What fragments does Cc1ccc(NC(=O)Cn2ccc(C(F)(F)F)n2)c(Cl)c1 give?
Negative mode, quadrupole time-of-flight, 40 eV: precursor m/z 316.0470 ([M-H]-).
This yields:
<peaks>
[68.9951, 39] <CF3->,
[82.0094, 55],
[89.0138, 73] <C5HN2->,
[109.0205, 100] <C5H2FN2->,
[129.0273, 1000] <C5H3F2N2->,
[135.0179, 514] <C4H2F3N2->,
[140.0278, 49] <C7H7ClN->,
[175.0126, 105] <C6H2F3N2O->
</peaks>
